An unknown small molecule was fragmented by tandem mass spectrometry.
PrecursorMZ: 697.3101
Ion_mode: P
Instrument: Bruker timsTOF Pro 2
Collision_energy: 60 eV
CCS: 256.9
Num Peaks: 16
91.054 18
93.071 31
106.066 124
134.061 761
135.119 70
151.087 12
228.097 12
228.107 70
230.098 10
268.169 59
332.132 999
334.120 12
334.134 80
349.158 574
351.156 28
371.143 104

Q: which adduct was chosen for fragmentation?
[2M+H]+
Monoisotopic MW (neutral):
348.1508
Determine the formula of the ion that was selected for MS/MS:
C36H49N4O6S2+
Formula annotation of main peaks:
332.132 C18H22NO3S+, 134.061 C8H8NO+, 106.066 C7H8N+
Any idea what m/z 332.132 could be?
C18H22NO3S+
Give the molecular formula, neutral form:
C18H24N2O3S
Index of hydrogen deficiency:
8
Functional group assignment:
amide, sulfonamide, benzene ring
Suggested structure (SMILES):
CC1(C)C2CCC13CS(=O)(=O)N(Cc1ccc(C(N)=O)cc1)C3C2
